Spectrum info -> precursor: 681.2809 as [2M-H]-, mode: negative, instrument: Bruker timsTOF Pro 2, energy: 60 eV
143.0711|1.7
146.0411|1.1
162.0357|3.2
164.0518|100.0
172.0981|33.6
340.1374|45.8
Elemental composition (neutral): C17H21F2NO4. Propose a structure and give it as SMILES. O=C(CCc1ccc(F)cc1F)NCC(C(=O)O)C1CCOCC1.
